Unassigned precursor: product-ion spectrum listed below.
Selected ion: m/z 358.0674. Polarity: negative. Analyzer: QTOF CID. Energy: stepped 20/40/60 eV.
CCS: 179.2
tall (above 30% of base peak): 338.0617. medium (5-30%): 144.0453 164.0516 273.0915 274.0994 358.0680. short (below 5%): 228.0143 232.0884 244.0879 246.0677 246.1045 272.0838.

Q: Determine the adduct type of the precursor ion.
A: [M-H]-
Q: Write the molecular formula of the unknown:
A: C17H14FN3O3S
Q: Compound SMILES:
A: O=C1CCc2cc(S(=O)(=O)Nc3cccc4cc[nH]c34)c(F)cc2N1
